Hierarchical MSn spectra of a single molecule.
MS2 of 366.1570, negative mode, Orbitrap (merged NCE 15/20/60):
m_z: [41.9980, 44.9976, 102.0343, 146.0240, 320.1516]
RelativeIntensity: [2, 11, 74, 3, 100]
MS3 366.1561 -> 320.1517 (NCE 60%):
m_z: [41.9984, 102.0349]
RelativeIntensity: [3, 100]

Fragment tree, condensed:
C19H20N5O3- -(CH2O2)-> C18H18N5O-
Q: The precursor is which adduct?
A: [M+HCOO]-
Q: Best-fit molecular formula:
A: C18H19N5O
Q: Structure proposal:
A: N#Cc1ccc(C(=O)NCC2CCN(c3ncccn3)CC2)cc1
